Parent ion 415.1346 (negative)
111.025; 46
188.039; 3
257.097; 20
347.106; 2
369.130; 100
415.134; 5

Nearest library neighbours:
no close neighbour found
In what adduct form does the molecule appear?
[M+HCOO]-
Candidate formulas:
C17H23FN2O4S (+0.4 ppm), C20H19F5O (+2.1 ppm), C18H16F2N6O (+2.8 ppm), C22H23ClO3 (+7.6 ppm); 102 CHNOPSFCl formulas within 10 ppm
From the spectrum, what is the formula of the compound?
C17H23FN2O4S
Main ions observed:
369.130 C17H22FN2O4S-; 257.097 C11H17N2O3S-; 111.025 C6H4FO-
Q: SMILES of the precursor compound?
CS(=O)(=O)CC1(CNC(=O)N2CCC(Oc3cccc(F)c3)C2)CC1
Instrument:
Bruker timsTOF Pro 2
Energy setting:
20 eV
Collision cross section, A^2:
197.0
